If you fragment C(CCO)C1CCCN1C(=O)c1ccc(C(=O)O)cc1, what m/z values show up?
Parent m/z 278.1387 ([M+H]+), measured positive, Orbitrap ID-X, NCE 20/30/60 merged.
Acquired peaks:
65.039 23
67.054 7
95.049 5
95.085 12
112.112 10
121.029 9
139.040 12
149.023 100
166.050 8
218.081 4
260.128 24
278.139 37
